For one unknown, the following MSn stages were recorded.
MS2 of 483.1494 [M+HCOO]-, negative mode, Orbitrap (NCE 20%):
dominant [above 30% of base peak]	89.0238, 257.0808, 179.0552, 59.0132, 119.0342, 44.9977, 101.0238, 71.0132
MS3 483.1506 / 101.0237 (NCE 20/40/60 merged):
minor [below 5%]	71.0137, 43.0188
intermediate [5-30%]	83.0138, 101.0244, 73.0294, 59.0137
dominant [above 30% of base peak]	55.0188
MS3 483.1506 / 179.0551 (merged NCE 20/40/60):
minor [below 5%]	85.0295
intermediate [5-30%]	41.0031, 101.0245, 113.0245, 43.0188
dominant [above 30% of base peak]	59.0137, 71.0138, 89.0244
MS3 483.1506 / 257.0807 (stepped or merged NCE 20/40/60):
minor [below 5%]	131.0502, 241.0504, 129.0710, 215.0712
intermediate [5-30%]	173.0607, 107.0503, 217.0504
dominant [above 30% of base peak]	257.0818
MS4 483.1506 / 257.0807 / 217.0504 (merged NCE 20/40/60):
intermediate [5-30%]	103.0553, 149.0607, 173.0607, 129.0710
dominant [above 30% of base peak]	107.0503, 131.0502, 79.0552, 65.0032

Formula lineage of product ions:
C22H27O12-, minus C18H22O9 gives C4H5O3-
C22H27O12-, minus C16H16O6 gives C6H11O6-
C22H27O12-, minus C7H14O8 gives C15H13O4-, minus C3H4 gives C12H9O4-
What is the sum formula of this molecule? C21H26O10
Class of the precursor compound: Organoheterocyclic compounds / Benzopyrans
Identify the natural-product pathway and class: Polyketides; Chromanes; Chromones
So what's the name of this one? sec-o-Glucosylhamaudol
Structure, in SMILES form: C1(CO)OC(OC2Cc3c(cc4oc(C)cc(=O)c4c3O)OC2(C)C)C(O)C(O)C1O
